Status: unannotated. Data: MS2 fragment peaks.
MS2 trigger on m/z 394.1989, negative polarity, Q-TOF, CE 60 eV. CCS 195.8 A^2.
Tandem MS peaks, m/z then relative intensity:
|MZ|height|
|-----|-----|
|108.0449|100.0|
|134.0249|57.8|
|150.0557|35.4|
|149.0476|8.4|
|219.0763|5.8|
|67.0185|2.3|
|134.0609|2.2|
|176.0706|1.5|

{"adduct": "[M+HCOO]-", "precursor_ion": "C19H28N3O6-", "formula": "C18H27N3O4", "rdbe": "7", "smiles": "CCOC1CCN(C(=O)NCCOc2cccc(NC(C)=O)c2)CC1", "name": "N-[2-(3-acetamidophenoxy)ethyl]-4-ethoxypiperidine-1-carboxamide"}
